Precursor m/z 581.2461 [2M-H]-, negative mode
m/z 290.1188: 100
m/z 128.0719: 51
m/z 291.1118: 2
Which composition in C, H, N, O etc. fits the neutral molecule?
C16H18FNO3
Best-matching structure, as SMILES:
O=C(CC=Cc1ccc(F)cc1)NC1CCC(C(=O)O)C1
Identity:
(1R,3S)-3-[4-(4-fluorophenyl)but-3-enamido]cyclopentane-1-carboxylic acid
Which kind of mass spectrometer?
Bruker timsTOF Pro 2
Which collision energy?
40 eV
Collision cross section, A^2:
236.2
